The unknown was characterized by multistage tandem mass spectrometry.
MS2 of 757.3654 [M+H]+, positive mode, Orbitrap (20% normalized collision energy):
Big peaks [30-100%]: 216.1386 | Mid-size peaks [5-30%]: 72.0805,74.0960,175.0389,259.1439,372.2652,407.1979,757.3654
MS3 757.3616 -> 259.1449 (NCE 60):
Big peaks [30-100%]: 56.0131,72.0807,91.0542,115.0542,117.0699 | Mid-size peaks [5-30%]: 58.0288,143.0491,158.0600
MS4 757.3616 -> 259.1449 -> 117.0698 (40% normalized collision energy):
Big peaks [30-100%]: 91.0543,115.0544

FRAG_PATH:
C42H53N4O7S+ -(C27H34N2O5S)-> C15H19N2O2+ -(C6H10N2O2)-> C9H9+
formula	C42H52N4O7S
smiles	c1cc(CN2C(C)CCCC2C)ccc1CC(NC(=O)CC(NS(=O)(=O)c1ccc2cc(OC)ccc2c1)c1ccc2c(c1)OCO2)C(=O)N(C)C(C)C
